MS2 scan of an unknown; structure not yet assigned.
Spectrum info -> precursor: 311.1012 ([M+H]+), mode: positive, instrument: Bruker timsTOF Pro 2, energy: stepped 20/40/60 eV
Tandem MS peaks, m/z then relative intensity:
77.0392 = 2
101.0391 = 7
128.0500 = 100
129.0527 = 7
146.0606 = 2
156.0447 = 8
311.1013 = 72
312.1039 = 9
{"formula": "C15H13F3N2O2", "smiles": "O=C(c1ccc2ccccc2n1)N1CCC(O)(C(F)(F)F)C1"}
